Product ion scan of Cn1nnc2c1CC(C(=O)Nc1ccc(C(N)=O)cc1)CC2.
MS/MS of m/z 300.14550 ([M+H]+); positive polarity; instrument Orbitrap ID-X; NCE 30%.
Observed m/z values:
283.11901;100 = C15H15N4O2+
108.08057;97
255.11279;96
120.04424;67 = C7H6NO+
300.14564;55 = C15H18N5O2+
146.02350;9 = C8H4NO2+
